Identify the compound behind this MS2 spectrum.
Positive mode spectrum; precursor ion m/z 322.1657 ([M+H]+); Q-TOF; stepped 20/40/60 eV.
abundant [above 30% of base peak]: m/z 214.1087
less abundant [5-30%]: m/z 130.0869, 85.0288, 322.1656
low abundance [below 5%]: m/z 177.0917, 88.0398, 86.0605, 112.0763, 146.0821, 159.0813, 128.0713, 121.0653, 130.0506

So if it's [M+H]+, the molecule itself is 322.1657 - 1.0073 = 321.1584 Da.
We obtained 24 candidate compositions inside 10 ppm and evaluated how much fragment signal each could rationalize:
C10H23N7O3S +0.4 ppm, 96%
C17H23NO5 +2.5 ppm, 100%
C10H20FN7O4 +7.3 ppm, 100%
Equal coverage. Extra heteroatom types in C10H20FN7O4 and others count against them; C17H23NO5 stands (+2.5 ppm, RDBE 7).
Diagnostic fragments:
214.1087 C10H16NO4+, loss of C7H8O
177.0917 C11H13O2+, loss of C6H11NO3
130.0869 C6H12NO2+, loss of C11H12O3
85.0288 C4H5O2+, loss of C13H19NO3
Pretty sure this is Cc1ccccc1OCCCC(=O)N1CCOC(CC(=O)O)C1 - formula checks out as C17H23NO5.
